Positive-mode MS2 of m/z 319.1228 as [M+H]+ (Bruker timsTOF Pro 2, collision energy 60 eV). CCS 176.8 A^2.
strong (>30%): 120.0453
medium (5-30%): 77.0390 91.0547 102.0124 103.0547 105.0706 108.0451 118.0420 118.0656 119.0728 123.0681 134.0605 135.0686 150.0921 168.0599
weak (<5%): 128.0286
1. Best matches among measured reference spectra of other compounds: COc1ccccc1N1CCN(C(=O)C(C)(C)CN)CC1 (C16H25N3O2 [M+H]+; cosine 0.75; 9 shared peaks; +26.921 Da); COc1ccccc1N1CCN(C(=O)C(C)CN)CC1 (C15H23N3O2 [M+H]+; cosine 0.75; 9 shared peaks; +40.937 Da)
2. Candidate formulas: C15H18N4O2S (+1.5 ppm), C12H25ClFO4P (-2.4 ppm), C12H16F2N4O4 (+4.9 ppm); 60 CHNOPSFCl formulas within 10 ppm
3. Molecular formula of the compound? C15H18N4O2S
4. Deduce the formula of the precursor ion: C15H19N4O2S+
5. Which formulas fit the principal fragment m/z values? 150.0921 C9H12NO+; 134.0605 C8H8NO+; 120.0453 C7H6NO+; 119.0728 C8H9N+; 118.0656 C8H8N+; 108.0451 C6H6NO+; 102.0124 C2H4N3S+; 77.0390 C6H5+
6. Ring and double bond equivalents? 9
7. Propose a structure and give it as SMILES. c1cccc(NC(=O)C(C)Sc2nncn2C2CC2)c1OC
8. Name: 2-[(4-cyclopropyl-4H-1,2,4-triazol-3-yl)sulfanyl]-N-(2-methoxyphenyl)propanamide
